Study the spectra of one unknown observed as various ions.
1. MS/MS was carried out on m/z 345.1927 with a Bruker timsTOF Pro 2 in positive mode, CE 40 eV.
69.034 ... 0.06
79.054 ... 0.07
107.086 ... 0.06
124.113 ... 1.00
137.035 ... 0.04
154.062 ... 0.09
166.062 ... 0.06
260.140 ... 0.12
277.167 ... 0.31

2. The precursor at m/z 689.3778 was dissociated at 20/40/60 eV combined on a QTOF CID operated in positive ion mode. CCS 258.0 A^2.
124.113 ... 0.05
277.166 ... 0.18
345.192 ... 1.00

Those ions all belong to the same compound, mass 344.1854 from 345.1927 as [M+H]+; 344.1853 from 689.3778 as [2M+H]+.
{"formula": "C18H24N4O3", "fragments": "from the [2M+H]+ precursor, 345.192 C18H25N4O3+, 277.166 C14H21N4O2+, 124.113 C8H14N+", "smiles": "Cc1nc(C(=O)NCC2CC3CCC(C2)N3C(=O)C2CC2)cc(=O)[nH]1"}
